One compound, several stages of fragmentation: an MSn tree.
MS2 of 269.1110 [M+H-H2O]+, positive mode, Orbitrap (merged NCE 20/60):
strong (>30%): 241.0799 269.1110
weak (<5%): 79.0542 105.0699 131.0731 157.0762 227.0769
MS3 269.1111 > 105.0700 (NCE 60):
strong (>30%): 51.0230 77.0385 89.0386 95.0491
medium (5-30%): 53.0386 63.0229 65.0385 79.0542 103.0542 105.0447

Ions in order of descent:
C16H17N2S+ -(C8H8N2S)-> C8H9+
Neutral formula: C16H18N2OS
Substance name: pifithrin
Deduced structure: Cc1ccc(C(=O)Cn2c3c(sc2=N)CCCC3)cc1
